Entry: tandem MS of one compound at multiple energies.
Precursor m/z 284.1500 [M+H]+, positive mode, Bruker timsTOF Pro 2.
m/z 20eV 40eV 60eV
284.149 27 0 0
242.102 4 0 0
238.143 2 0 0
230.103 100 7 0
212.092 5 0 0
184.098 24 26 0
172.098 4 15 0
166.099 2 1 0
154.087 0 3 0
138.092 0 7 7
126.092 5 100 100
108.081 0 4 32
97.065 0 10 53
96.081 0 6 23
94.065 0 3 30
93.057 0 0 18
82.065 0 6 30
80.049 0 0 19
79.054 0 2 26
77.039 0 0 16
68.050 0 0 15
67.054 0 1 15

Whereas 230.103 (C10H16NO5+) is the most intense fragment under gentle conditions, 126.092 (C7H12NO+) prevails under harsh ones.
What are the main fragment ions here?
230.103 C10H16NO5+; 184.098 C9H14NO3+; 172.098 C8H14NO3+; 126.092 C7H12NO+; 108.081 C7H10N+; 97.065 C6H9O+; 96.081 C6H10N+; 94.065 C6H8N+
Anyone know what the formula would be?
C14H21NO5
Identify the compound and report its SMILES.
C12COCCC1(C(=O)O)CN(C(=O)COCC1CC1)C2
